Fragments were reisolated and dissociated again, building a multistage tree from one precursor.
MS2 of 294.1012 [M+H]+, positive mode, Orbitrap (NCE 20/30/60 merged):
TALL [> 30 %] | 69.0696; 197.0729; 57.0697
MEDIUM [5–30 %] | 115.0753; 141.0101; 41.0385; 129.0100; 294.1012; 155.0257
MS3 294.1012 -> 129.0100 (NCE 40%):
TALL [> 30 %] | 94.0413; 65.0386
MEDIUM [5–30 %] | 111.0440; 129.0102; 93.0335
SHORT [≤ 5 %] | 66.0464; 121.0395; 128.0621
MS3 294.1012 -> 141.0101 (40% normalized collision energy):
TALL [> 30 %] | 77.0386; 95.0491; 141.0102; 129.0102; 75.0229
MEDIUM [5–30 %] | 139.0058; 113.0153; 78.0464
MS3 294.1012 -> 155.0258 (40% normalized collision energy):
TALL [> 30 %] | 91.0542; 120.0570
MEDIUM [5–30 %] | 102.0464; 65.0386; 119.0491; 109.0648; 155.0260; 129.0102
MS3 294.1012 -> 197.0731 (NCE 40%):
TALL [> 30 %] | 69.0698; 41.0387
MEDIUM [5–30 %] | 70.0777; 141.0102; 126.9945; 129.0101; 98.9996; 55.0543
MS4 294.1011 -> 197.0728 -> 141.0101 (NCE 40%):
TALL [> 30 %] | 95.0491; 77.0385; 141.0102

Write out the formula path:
C14H17ClN3O2+ -(C8H11N3O)-> C6H6ClO+
C14H17ClN3O2+ -(C7H11N3O)-> C7H6ClO+
C14H17ClN3O2+ -(C3H3N3O)-> C11H14ClO+ -(C4H8)-> C7H6ClO+
Formula	C14H16ClN3O2
Smiles	CC(C)(C)C(=O)C(Oc1ccc(Cl)cc1)n1cncn1
Name	triadimefon
